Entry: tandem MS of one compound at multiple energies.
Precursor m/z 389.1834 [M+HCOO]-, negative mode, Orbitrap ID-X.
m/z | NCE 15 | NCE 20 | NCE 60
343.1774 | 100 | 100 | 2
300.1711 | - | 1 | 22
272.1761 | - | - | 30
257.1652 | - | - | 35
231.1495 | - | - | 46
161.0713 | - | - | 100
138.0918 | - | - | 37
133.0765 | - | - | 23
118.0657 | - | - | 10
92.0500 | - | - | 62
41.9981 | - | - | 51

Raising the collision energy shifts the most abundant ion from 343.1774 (C18H23N4O3-) to 161.0713 (C9H9N2O-).
1. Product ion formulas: 343.1774 C18H23N4O3-; 300.1711 C17H22N3O2-; 272.1761 C16H22N3O-; 257.1652 C16H21N2O-; 231.1495 C14H19N2O-; 161.0713 C9H9N2O-; 138.0918 C8H12NO-; 133.0765 C8H9N2-
2. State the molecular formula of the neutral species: C18H24N4O3
3. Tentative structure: N1CCC(CCC(=O)Nc2cccc(C3(C)NC(=O)NC3=O)c2)CC1
